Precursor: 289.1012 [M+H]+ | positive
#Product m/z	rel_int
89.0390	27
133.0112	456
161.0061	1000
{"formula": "C15H16N2O2S", "precursor_ion": "C15H17N2O2S+", "smiles": "NC(=O)C1CCCN(C(=O)c2ccc3sccc3c2)C1", "instrument": "Bruker timsTOF Pro 2", "collision_energy": "40 eV", "ccs": "234.7"}
